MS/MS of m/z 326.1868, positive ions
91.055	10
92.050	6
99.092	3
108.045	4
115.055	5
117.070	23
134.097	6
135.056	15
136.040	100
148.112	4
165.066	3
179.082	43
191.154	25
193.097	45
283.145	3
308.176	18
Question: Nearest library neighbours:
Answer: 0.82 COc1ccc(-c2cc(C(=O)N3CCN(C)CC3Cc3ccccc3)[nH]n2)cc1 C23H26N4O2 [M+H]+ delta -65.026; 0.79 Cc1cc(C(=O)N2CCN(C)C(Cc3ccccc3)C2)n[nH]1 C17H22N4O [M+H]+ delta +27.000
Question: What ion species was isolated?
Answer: [M+H]+
Question: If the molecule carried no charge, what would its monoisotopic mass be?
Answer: 325.1790
Question: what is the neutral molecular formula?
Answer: C19H23N3O2
Question: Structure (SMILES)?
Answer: Cc1cncc(C(=O)N2CCN(C)C(Cc3ccccc3)C2)c1O
Question: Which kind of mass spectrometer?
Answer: Bruker timsTOF Pro 2
Question: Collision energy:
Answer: 40 eV
Question: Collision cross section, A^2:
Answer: 178.5
